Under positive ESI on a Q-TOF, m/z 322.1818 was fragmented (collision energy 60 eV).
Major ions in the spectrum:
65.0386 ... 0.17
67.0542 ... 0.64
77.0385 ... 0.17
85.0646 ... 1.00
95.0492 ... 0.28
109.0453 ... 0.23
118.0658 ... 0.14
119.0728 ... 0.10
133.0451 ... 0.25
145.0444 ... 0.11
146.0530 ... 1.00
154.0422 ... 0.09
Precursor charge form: [M+H]+. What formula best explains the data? C18H24FNO3. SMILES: COCCC1(C(=O)NCC2CCOC2c2ccc(F)cc2)CC1.
